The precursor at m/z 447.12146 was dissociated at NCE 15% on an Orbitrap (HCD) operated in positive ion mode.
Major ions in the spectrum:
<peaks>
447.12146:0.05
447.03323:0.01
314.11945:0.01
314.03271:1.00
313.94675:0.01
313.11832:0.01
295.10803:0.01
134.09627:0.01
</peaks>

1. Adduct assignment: [M+H]+
2. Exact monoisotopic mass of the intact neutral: 446.1146
3. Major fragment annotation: 314.03271 C15H9ClN3O3+
4. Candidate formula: C24H19ClN4O3
5. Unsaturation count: 17
6. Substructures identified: amide; benzene ring; pyridine; aryl chloride
7. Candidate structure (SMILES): O=C(Cn1cccc(-c2nc(-c3ccc(Cl)cc3)no2)c1=O)N1CCCc2ccccc21
